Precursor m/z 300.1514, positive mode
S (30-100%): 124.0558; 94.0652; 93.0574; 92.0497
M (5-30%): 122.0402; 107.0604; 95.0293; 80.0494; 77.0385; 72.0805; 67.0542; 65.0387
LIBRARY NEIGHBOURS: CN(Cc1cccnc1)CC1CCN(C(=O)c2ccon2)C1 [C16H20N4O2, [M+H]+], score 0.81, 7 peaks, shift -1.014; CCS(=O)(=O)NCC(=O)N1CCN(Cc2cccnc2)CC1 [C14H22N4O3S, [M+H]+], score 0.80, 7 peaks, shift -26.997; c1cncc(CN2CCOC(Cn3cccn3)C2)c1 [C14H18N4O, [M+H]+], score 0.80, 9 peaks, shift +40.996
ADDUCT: [M+H]+
CANDIDATE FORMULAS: C14H19F2N3O2 (-1.4 ppm), C11H26ClN3O2S (+2.3 ppm), C17H18FN3O (+2.5 ppm), C9H25N5O2S2 (-2.8 ppm), C11H20F3N3O3 (-5.2 ppm); 25 CHNOPSFCl formulas within 10 ppm
FORMULA: C17H18FN3O
PRECURSOR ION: C17H19FN3O+
DIAGNOSTIC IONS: 77.0385 = phenyl
RDBE: 10
SMILES: CN(Cc1cccnc1)C1CCN(c2ccccc2F)C1=O
INSTRUMENT: Bruker timsTOF Pro 2
COLLISION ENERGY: 60 eV
CCS: 168.6
